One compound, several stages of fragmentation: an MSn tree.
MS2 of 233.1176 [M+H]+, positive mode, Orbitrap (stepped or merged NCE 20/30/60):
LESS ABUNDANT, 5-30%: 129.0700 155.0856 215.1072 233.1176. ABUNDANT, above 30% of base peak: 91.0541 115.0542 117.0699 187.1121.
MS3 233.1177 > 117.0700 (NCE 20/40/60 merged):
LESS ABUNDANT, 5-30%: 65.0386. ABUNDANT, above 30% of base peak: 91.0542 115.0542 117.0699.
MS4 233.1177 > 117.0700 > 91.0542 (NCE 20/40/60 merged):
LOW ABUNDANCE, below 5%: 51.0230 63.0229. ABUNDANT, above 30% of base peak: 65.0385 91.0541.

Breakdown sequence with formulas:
C14H17O3+ -(C5H8O3)-> C9H9+ -(C2H2)-> C7H7+
Formula	C14H16O3
Np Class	Shikimates and Phenylpropanoids; Styrylpyrones
Smiles	COC1=CC(=O)OC(CCc2ccccc2)C1
Name	Dihydrokavain
Reported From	Piper methysticum, Piper majusculum
